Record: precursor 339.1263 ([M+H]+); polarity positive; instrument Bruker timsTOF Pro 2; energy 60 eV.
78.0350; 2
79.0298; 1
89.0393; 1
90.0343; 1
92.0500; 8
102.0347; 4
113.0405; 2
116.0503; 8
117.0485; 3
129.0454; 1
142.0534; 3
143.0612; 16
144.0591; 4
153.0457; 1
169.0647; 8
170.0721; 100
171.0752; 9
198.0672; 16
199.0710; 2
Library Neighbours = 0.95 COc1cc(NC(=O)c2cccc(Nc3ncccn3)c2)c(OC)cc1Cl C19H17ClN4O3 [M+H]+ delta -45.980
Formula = C18H15FN4O2
Smiles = COc1cccc(NC(=O)c2ccc(Nc3ncccn3)cc2)c1F
